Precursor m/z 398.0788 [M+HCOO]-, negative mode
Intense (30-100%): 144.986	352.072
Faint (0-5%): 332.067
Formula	C15H16ClF4NO2
Precursor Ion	C16H17ClF4NO4-
Fragments	352.072 C15H15ClF4NO2-; 332.067 C15H14ClF3NO2-; 144.986 C6H3ClFO-
Neutral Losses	CH2O2 (formic acid from the adduct) to 352.072
Smiles	O=C(COc1ccc(F)cc1Cl)NC1CCCC(C(F)(F)F)C1
Instrument	Bruker timsTOF Pro 2
Collision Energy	stepped 20/40/60 eV
Ccs	183.2
